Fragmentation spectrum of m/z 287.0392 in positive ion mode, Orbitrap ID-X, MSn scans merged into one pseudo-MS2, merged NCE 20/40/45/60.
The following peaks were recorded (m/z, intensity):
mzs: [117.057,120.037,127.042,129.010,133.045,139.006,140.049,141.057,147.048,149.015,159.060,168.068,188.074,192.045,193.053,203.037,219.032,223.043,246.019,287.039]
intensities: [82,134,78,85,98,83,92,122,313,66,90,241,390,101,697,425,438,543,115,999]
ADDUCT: [M+H]+
FORMULA: C12H9ClF2N2O2
SMILES: c1c(Cl)cccc1-n1nc(C)c(C(=O)O)c1C(F)F
NAME: 1-(3-chlorophenyl)-5-(difluoromethyl)-3-methyl-1H-pyrazole-4-carboxylic acid
